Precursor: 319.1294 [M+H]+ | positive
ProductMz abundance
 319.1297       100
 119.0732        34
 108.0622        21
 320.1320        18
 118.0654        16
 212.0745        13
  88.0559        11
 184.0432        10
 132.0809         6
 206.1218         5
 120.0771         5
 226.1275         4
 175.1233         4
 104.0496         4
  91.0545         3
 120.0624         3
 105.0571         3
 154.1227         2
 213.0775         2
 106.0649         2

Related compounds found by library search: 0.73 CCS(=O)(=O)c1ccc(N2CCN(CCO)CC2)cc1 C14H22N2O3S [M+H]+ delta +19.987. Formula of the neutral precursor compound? C14H20F2N2O2S. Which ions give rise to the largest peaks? 212.0745 C10H14NO2S+, 119.0732 C8H9N+, 118.0654 C8H8N+, 108.0622 C4H8F2N+, 88.0559 C4H7FN+. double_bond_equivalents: 5. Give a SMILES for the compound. CCS(=O)(=O)c1ccc(N2CCN(CC(F)F)CC2)cc1. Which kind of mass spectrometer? Bruker timsTOF Pro 2. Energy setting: stepped 20/40/60 eV. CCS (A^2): 179.9.
